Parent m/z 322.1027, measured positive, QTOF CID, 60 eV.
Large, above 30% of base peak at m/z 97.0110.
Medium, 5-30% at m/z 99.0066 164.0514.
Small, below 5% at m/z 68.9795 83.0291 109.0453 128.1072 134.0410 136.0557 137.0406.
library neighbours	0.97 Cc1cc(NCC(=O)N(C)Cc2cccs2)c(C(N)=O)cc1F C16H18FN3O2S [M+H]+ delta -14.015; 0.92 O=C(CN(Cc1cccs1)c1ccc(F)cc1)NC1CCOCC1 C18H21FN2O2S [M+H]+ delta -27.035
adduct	[M+H]+
formula	C15H16FN3O2S
fragments	164.0514 C9H7FNO+, 109.0453 C7H6F+, 97.0110 C5H5S+
diagnostic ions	109.0453 = fluorobenzyl
smiles	Cc1c(F)cc(C(N)=O)cc1NCC(=O)NCc1cccs1
